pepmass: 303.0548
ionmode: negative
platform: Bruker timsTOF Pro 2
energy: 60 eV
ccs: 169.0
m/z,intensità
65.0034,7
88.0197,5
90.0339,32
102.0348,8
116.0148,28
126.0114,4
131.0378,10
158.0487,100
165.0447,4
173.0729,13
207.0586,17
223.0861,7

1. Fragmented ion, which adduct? [M-H]-
2. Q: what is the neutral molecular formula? C15H13ClN2O3
3. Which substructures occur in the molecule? carboxylic acid; amide; aniline nitrogen; benzene ring; aryl chloride
4. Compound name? 2-chloro-5-[2-(methylamino)benzamido]benzoic acid
5. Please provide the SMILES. c1cc(NC(=O)c2ccccc2NC)cc(C(=O)O)c1Cl
